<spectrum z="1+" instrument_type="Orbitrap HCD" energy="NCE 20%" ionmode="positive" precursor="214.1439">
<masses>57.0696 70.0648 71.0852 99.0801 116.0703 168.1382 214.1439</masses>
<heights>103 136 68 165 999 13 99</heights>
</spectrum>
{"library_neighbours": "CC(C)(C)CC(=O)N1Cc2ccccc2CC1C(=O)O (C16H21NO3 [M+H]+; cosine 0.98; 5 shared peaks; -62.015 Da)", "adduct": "[M+H]+", "candidate_formulas": "C11H19NO3 (+0.6 ppm)", "formula": "C11H19NO3", "diagnostic_ions": "70.0648 = pyrrolinium (proline/pyrrolidine immonium), 57.0696 = butyl cation", "smiles": "C1(C(=O)O)CCCN1C(=O)CC(C)(C)C", "name": "1-(3,3-dimethylbutanoyl)pyrrolidine-2-carboxylic acid"}
